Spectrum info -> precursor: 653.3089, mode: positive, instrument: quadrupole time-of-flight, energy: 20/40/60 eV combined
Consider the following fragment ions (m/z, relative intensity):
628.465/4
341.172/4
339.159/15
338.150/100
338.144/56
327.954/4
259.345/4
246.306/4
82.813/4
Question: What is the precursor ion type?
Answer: [2M+Na]+
Question: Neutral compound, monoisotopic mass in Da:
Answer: 315.1583
Question: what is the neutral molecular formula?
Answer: C17H21N3O3
Question: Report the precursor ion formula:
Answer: C34H42N6NaO6+
